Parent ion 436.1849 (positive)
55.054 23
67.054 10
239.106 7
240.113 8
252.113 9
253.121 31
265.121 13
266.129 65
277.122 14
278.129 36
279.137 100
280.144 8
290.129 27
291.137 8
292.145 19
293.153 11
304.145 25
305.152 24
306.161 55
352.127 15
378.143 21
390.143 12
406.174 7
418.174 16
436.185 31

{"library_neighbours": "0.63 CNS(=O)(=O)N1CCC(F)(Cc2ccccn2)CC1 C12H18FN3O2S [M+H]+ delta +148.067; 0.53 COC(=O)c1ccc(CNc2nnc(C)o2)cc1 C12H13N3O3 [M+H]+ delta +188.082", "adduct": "[M+H]+", "neutral_mass": "435.1770", "candidate_formulas": "C22H24F3N3O3 (+1.5 ppm), C17H35Cl2NO7 (-3.3 ppm), C23H31FNO2PS (-4.8 ppm); 81 CHNOPSFCl formulas within 5 ppm", "formula": "C22H24F3N3O3", "fragments": "306.161 C19H20N3O+; 278.129 C17H16N3O+; 266.129 C16H16N3O+", "smiles": "Cc1cc(-c2ccc3nc(C4CCOCC4)n(CCOC(F)(F)F)c3c2)cn(C)c1=O", "instrument": "Orbitrap ID-X", "collision_energy": "NCE 60%"}
